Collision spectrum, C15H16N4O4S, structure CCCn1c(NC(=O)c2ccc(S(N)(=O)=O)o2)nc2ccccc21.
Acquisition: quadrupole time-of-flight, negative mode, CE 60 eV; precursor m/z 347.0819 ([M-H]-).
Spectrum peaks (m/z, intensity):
  61.9708/32 = NOS-
  63.9630/48 = O2S-
  77.9665/70 = NO2S-
  79.9580/48 = O3S-
  79.9813/100 = H2NO2S-
  82.0289/7 = C4H4NO-
  92.9964/3 = C5HO2-
  96.0096/3
  131.0445/3
  131.0497/14
  132.0573/91 = C7H6N3-
  133.0648/3
  141.0463/4 = C9H5N2-
  145.9908/3 = C4H4NO3S-
  155.0485/9
Ion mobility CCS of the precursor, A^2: 175.1
